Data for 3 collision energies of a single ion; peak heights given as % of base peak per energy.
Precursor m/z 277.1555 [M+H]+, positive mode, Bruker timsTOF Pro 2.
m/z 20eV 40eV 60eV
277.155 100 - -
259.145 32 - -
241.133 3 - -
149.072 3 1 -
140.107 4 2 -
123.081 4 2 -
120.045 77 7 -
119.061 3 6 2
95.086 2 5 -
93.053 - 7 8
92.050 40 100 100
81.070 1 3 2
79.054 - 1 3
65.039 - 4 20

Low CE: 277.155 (C15H21N2O3+) most intense. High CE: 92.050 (C6H6N+) most intense.
formula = C15H20N2O3
smiles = Cc1cccc(C(=O)N2CCCCC2CCC(=O)O)n1
